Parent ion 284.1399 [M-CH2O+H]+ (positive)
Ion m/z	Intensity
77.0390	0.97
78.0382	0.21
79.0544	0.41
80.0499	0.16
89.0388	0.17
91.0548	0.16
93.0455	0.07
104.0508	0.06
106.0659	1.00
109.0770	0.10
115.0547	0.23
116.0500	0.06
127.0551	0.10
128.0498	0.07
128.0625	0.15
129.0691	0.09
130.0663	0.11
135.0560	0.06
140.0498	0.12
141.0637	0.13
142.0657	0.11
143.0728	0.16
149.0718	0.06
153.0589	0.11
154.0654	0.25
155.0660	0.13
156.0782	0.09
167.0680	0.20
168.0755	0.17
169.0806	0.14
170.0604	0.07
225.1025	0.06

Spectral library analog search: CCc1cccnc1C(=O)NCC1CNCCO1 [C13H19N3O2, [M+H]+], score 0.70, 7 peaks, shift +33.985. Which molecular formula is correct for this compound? C17H19N3O3. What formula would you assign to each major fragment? 106.0659 C7H8N+, 79.0544 C6H7+, 77.0390 C6H5+. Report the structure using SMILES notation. Cc1ncc2n1CC(C(=O)Nc1cccc(CC(=O)O)c1)CC2. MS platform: Bruker timsTOF Pro 2. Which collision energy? 60 eV. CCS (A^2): 165.5.
